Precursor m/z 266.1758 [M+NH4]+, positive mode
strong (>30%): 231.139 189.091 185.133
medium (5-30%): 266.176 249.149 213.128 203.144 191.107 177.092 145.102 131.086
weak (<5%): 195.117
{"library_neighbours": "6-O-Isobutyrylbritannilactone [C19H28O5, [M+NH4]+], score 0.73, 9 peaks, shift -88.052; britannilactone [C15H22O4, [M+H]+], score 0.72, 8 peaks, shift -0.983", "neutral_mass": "248.1412", "formula": "C15H20O3", "fragments": "249.149 C15H21O3+, 231.139 C15H19O2+, 213.128 C15H17O+, 203.144 C14H19O+, 191.107 C12H15O2+, 189.091 C12H13O2+, 185.133 C14H17+, 177.092 C11H13O2+", "neutral_losses": "H3N (ammonia from the adduct) to 249.149", "class": "Terpene lactones", "name": "Arteannuin B", "smiles": "C=C1C(=O)OC23C1CCC(C)C2CCC1(C)OC13", "instrument": "Orbitrap ID-X", "collision_energy": "NCE 15"}
